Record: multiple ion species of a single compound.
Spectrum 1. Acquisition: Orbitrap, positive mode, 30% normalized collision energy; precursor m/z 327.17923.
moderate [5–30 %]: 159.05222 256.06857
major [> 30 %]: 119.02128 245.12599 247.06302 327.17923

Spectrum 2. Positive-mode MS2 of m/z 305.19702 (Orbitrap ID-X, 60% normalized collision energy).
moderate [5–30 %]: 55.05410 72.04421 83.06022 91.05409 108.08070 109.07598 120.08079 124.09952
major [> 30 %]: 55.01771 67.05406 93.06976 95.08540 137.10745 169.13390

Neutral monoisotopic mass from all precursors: 304.1900 from 327.17923 as [M+Na]+; 304.1897 from 305.19702 as [M+H]+.
{"formula": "C16H24N4O2", "fragments": "from the [M+H]+ precursor, 169.13390 C9H17N2O+, 137.10745 C8H13N2+, 95.08540 C7H11+, 93.06976 C7H9+, 55.01771 C3H3O+", "smiles": "COCC1(c2noc(CCn3cc(C)cn3)n2)CCCCC1"}
